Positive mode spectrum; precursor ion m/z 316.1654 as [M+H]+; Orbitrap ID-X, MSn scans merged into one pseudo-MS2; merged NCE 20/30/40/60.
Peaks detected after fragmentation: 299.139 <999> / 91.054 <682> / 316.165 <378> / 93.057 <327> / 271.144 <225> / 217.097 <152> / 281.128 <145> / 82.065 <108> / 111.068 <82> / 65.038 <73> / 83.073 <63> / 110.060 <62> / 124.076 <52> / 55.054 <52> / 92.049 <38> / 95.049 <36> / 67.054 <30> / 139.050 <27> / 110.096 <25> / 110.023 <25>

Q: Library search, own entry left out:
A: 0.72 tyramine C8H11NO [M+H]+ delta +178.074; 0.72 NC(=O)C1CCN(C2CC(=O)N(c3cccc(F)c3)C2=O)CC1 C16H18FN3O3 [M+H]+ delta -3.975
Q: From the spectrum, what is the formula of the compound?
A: C17H21N3O3
Q: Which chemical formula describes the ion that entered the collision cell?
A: C17H22N3O3+
Q: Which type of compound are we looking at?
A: Amino acids, peptides, and analogues
Q: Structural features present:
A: amide; imide; tertiary amine; benzene ring; piperidine
Q: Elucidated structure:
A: NC(=O)C1CCN(C2CC(=O)N(Cc3ccccc3)C2=O)CC1
